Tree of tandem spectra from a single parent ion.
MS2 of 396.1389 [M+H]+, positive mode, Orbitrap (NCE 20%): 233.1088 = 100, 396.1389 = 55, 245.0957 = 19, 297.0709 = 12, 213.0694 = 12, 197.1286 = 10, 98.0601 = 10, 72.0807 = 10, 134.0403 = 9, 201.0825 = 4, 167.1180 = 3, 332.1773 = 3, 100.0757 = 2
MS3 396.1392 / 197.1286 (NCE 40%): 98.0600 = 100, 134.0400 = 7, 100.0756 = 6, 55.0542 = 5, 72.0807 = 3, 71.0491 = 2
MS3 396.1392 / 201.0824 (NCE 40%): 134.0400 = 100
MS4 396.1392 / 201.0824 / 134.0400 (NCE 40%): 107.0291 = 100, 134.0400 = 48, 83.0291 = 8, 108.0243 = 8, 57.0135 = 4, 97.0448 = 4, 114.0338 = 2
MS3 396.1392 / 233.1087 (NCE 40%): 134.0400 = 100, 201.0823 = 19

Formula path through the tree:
C18H23FN3O4S+, minus C8H6FNO2S gives C10H17N2O2+
{"formula": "C18H22FN3O4S", "smiles": "C1(C(=O)N2CCCC2)CC(OC)CN1S(=O)(=O)Cc1cc(C#N)ccc1F"}
